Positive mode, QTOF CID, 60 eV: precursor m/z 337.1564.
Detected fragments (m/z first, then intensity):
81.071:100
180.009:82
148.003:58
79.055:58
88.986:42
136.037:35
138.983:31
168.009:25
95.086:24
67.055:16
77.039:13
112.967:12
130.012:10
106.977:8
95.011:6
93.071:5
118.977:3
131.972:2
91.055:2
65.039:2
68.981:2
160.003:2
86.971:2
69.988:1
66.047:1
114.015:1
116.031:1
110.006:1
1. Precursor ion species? [M+H]+
2. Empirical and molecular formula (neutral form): C15H23F3N2OS
3. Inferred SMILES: Cc1nc(C(F)(F)F)c(CNC(CCO)C2CCCCC2)s1
4. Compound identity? 3-cyclohexyl-3-({[2-methyl-4-(trifluoromethyl)-1,3-thiazol-5-yl]methyl}amino)propan-1-ol
